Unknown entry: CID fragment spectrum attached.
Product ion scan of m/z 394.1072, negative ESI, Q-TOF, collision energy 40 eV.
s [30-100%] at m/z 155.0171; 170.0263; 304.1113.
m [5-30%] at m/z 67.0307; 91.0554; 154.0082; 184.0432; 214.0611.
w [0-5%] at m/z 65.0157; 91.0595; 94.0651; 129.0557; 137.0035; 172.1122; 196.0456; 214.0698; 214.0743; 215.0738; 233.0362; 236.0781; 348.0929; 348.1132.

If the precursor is [M+HCOO]-, then M = 394.1072 - 44.9982 = 349.1090 Da.
formula_candidates=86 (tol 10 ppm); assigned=C16H19N3O4S; error=-1.8 ppm; rdbe=9
Annotated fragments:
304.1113 C15H18N3O2S-, loss of C2H2O4
184.0432 C8H10NO2S-, loss of C9H10N2O4
155.0171 C7H7O2S-, loss of C10H13N3O4
91.0554 C7H7-, loss of C10H13N3O6S
67.0307 C3H3N2-, loss of C14H17NO6S
Result: 1-[1-(2-methylbenzenesulfonyl)piperidin-3-yl]-1H-pyrazole-4-carboxylic acid | C16H19N3O4S | Cc1ccccc1S(=O)(=O)N1CCCC(n2cc(C(=O)O)cn2)C1
